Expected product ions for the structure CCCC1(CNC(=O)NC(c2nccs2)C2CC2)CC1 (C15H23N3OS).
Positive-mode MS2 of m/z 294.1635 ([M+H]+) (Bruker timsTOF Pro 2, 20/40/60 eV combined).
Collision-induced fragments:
m/z=98.0064; i=5; id=C4H4NS+ | m/z=105.0580; i=2; id=C7H7N+ | m/z=123.0143; i=24; id=C6H5NS+ | m/z=136.0222; i=21; id=C7H6NS+ | m/z=138.0383; i=100; id=C7H8NS+ | m/z=155.0647; i=6; id=C7H11N2S+ | m/z=181.0437; i=3; id=C8H9N2OS+
